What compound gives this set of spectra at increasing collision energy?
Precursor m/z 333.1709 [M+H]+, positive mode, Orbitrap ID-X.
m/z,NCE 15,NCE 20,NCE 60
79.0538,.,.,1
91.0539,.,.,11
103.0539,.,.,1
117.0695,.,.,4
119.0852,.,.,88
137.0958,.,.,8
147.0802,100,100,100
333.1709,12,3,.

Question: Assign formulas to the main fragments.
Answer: 147.0802 C10H11O+, 119.0852 C9H11+
Question: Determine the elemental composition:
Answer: C20H20N4O
Question: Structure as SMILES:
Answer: Cc1cc(C)c(C(=O)NCc2nccnc2-c2cccnc2)c(C)c1
Question: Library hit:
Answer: 2,4,6-trimethyl-N-{[3-(pyridin-3-yl)pyrazin-2-yl]methyl}benzamide
